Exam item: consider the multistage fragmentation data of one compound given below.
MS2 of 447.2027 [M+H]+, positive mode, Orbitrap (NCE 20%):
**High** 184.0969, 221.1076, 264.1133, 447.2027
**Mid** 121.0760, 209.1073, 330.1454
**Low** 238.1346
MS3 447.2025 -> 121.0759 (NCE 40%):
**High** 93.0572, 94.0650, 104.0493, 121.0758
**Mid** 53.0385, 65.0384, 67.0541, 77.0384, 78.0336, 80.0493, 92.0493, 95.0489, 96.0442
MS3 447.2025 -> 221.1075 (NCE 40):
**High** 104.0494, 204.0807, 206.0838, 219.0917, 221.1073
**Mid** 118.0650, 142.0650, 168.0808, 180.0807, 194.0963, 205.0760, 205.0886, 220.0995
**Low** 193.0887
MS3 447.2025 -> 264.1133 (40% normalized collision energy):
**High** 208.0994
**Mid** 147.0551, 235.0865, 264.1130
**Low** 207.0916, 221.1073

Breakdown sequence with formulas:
C25H27N4O4+ -(C18H18N2O4)-> C7H9N2+
C25H27N4O4+ -(C10H14N2O4)-> C15H13N2+
C25H27N4O4+ -(C9H13NO3)-> C16H14N3O+
Which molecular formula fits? C25H26N4O4. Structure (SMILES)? O(C)c1cc(NC(=O)NCC(c2cccnc2)c2c[nH]c3ccccc23)cc(OC)c1OC. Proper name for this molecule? 1-[2-(1H-INDOL-3-YL)-2-(PYRIDIN-3-YL)ETHYL]-3-(3,4,5-TRIMETHOXYPHENYL)UREA.
